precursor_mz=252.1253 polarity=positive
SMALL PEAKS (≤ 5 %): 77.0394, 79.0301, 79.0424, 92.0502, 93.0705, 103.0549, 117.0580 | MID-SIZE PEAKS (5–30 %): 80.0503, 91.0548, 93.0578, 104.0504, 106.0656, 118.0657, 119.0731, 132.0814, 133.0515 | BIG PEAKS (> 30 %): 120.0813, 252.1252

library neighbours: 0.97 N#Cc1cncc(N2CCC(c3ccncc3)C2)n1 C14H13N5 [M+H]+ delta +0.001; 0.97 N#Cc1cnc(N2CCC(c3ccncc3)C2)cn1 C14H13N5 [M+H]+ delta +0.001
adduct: [M+H]+
formula: C14H13N5
fragments: 133.0515 C6H5N4+, 132.0814 C9H10N+, 120.0813 C8H10N+, 119.0731 C8H9N+, 118.0657 C8H8N+, 104.0504 C7H6N+, 93.0578 C6H7N+, 91.0548 C7H7+
smiles: c1(C2CCN(c3nccnc3C#N)C2)ccncc1
name: 3-[3-(pyridin-4-yl)pyrrolidin-1-yl]pyrazine-2-carbonitrile
instrument: Bruker timsTOF Pro 2
collision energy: stepped 20/40/60 eV
ccs: 158.4
